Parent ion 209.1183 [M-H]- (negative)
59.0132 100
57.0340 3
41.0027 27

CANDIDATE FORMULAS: C12H18O3 (-0.1 ppm), C10H20F2S (+0.9 ppm), C7H19ClN4O (+4.0 ppm), C6H19N4O2P (+4.8 ppm); 5 CHNOPSFCl formulas within 5 ppm
FORMULA: C12H18O3
FRAGMENTS: 59.0132 C2H3O2-; 41.0027 C2HO-
CLASS: Lipids and lipid-like molecules / Fatty Acyls
SMILES: CCC=CCC1C(=O)CCC1CC(=O)O
NAME: Jasmonic acid
REPORTED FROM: Vicia faba, Arabidopsis thaliana, Lasiodiplodia theobromae, Oryza officinalis and others
INSTRUMENT: Orbitrap ID-X
COLLISION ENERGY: NCE 60%
